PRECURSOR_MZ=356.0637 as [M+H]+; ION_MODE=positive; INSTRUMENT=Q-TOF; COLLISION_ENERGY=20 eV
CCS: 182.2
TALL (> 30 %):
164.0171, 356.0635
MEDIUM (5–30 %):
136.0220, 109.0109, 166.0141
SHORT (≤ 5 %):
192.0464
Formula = C16H13N5OS2
Smiles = Cn1c(SCc2coc(-c3cccs3)n2)nnc1-c1ccncc1
